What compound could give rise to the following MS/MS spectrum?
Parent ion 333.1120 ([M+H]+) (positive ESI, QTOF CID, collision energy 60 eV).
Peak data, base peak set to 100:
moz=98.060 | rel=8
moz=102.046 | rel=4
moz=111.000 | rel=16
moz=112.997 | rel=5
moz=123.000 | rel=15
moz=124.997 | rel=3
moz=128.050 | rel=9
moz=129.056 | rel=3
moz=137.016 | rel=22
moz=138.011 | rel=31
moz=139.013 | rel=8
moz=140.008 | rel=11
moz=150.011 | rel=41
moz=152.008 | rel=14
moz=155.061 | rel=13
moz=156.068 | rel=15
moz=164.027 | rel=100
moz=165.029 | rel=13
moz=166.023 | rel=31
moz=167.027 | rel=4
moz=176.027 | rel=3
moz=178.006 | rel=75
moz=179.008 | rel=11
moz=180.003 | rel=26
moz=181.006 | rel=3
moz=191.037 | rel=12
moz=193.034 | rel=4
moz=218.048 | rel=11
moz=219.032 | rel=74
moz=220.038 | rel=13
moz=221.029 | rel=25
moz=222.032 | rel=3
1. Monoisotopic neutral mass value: 332.1040
2. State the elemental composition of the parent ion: C16H18ClN4O2+
3. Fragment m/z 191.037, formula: C10H8ClN2+
4. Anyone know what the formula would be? C16H17ClN4O2
5. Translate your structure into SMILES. Cc1[nH]c(-c2cccc(Cl)c2)nc1C(=O)NC1CC(C(N)=O)C1
6. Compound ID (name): N-(3-carbamoylcyclobutyl)-2-(3-chlorophenyl)-5-methyl-1H-imidazole-4-carboxamide
